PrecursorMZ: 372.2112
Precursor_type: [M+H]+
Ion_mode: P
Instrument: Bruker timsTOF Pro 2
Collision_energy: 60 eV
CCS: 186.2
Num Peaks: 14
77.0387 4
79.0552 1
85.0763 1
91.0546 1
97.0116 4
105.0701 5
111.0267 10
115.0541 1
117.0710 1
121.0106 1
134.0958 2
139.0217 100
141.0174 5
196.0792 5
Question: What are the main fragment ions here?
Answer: 196.0792 C10H14NOS+; 139.0217 C7H7OS+; 111.0267 C6H7S+; 105.0701 C8H9+; 97.0116 C5H5S+; 77.0387 C6H5+
Question: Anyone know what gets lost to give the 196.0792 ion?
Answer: C11H16N2
Question: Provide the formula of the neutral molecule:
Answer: C21H29N3OS
Question: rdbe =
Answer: 9
Question: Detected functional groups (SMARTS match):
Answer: amide, tertiary amine, benzene ring, piperazine, thiophene
Question: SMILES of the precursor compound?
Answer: CCc1ccsc1C(=O)NCCCN1CCN(C)CC1c1ccccc1
Question: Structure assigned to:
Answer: 3-ethyl-N-[3-(4-methyl-2-phenylpiperazin-1-yl)propyl]thiophene-2-carboxamide
